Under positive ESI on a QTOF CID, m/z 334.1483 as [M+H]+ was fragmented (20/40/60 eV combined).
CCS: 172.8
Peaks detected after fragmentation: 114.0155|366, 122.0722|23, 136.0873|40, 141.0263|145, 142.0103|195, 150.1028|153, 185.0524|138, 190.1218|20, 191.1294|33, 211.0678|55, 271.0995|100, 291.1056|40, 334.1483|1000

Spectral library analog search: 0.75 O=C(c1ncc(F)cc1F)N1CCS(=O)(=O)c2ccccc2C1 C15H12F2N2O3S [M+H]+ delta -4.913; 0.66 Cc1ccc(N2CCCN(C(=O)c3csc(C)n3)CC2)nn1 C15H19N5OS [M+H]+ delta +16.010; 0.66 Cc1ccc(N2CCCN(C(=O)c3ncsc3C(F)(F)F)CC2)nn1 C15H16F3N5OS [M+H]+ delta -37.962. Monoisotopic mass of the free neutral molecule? 333.1401. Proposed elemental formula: C16H17F2N5O. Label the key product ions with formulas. 150.1028 C8H12N3+, 142.0103 C6H2F2NO+, 114.0155 C5H2F2N+. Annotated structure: O=C(c1ncc(F)cc1F)N1CCN(c2cc(C3CC3)n[nH]2)CC1.
